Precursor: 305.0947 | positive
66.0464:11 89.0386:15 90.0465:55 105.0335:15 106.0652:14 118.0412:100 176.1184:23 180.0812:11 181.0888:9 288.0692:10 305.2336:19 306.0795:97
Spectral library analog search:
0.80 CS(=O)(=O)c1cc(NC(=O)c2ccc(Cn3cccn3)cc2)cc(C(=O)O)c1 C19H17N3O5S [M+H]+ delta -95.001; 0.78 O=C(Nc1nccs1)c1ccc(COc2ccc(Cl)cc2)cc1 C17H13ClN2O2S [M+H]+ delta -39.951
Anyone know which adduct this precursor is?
[M+H]+
Neutral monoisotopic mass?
304.0882
Identify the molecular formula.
C15H16N2O3S
Fragment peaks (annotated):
118.0412 C8H6O+, 106.0652 C7H8N+, 105.0335 C7H5O+, 90.0465 C7H6+, 89.0386 C7H5+
Anyone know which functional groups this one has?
amide; sulfone; aniline nitrogen; benzene ring
Structure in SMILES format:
CS(=O)(=O)c1ccc(NCc2ccc(C(N)=O)cc2)cc1
Instrument:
Orbitrap ID-X
Energy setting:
NCE 20/45/60 merged
